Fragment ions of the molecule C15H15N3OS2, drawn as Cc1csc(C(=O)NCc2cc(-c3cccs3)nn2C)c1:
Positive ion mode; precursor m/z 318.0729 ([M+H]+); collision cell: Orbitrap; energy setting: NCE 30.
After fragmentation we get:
M/Z|Int.|ion
125.0052|0.10|C6H5OS+
165.0479|0.27|C8H9N2S+
177.0480|1.00|C9H9N2S+
318.0737|0.15|C15H16N3OS2+
